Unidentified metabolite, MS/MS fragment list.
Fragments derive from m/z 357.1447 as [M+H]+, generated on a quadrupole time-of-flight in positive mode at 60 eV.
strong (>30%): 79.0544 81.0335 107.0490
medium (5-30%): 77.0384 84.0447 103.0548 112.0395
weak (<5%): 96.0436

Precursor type [M+H]+; M(neutral) = 357.1447 - 1.0073 = 356.1374 Da.
Taking C19H20N2O5 from the 83 candidates at 10 ppm (+0.6 ppm error, RDBE 11).
Explained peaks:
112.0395 C5H6NO2+, loss of C14H15NO3
107.0490 C7H7O+, loss of C12H14N2O4
103.0548 C8H7+, loss of C11H14N2O5
84.0447 C4H6NO+, loss of C15H15NO4
81.0335 C5H5O+, loss of C14H16N2O4
79.0544 C6H7+, loss of C13H14N2O5
77.0384 C6H5+, loss of C13H16N2O5; phenyl
All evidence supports C19H20N2O5 with the connectivity O=C(O)CC(NC(=O)C1CC(=O)N(Cc2ccco2)C1)c1ccccc1.
